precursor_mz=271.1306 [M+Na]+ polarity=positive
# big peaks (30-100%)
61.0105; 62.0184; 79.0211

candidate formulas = C15H20O3 (+0.5 ppm), C13H22F2S (+1.4 ppm), C12H21FO4 (-4.1 ppm), C9H21N4O2P (+4.7 ppm); 6 CHNOPSFCl formulas within 5 ppm
formula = C15H20O3
instrument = Orbitrap ID-X
collision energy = NCE 60
